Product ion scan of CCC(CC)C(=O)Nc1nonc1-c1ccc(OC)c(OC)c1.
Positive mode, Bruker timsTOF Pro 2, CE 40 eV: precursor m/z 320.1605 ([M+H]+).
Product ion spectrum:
peak_mz	Int.	Ion
92.0495	0.07
120.0444	0.09
123.0446	0.06	C7H7O2+
137.0604	0.04	C8H9O2+
138.0684	0.04	C6H8N3O+
148.0399	0.33
150.0554	0.07
151.0398	0.07
160.0409	0.06	C9H6NO2+
160.0890	0.08
163.0633	1.00
165.0555	0.74
177.0670	0.18	C9H9N2O2+
178.0505	0.05
190.0612	0.08	C9H8N3O2+
191.1073	0.22
193.0748	0.04
204.0779	0.05	C10H10N3O2+
261.1240	0.10
275.1392	0.10
CCS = 176.8
